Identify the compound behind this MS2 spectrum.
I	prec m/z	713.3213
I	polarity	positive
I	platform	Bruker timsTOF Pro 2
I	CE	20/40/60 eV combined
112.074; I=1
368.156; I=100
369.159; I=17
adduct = [2M+Na]+
neutral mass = 345.1664
precursor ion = C32H44F6N6NaO4+
formula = C16H22F3N3O2
rdbe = 6
groups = alcohol, aniline nitrogen, urea, benzene ring, pyrrolidine, trifluoromethyl
smiles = C(F)(F)(F)c1ccccc1N1CCC(NC(=O)NC(CC)CO)C1
